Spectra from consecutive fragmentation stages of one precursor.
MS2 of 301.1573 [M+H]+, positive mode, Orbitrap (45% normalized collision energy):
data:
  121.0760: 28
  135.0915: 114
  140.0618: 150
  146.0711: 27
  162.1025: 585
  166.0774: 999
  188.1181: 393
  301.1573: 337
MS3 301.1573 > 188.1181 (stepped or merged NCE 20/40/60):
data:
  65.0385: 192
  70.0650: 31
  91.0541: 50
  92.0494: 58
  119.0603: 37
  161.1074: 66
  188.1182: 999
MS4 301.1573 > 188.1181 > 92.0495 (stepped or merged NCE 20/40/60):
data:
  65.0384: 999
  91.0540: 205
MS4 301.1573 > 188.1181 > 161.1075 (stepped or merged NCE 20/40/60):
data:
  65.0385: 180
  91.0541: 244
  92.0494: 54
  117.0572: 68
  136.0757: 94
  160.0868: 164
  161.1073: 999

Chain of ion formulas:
C15H18FN6+ -(C4H4FN3)-> C11H14N3+ -(CHN)-> C10H13N2+
{"formula": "C15H17FN6", "smiles": "Fc1cncnc1N1CCN(c2cc(C3CC3)ncn2)CC1", "name": "4-Cyclopropyl-6-[4-(5-fluoropyrimidin-4-yl)piperazin-1-yl]pyrimidine"}
